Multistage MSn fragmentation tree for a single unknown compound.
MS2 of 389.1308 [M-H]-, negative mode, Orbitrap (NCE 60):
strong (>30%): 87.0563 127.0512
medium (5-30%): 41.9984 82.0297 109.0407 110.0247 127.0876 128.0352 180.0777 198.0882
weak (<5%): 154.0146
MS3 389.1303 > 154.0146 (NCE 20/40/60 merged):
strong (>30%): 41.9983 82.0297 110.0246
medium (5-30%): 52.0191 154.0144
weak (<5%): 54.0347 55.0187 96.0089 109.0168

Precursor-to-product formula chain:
C14H21N4O9- -(C8H17N3O5)-> C6H4NO4-
{"formula": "C14H22N4O9", "smiles": "CC(N)C(=O)NC(CCC(=O)O)C(=O)NC(CC(=O)O)C(=O)NCC(=O)O", "name": "Epitalon"}
